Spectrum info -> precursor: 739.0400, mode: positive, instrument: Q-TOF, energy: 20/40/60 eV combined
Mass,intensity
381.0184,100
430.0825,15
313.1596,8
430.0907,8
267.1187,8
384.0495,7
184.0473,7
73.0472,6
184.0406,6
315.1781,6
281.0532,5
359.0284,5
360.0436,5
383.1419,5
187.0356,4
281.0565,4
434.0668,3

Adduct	[2M+Na]+
Formula	C14H12F2N2O3S2
Smiles	NS(=O)(=O)c1ccc(NC(=O)CSc2ccc(F)cc2F)cc1
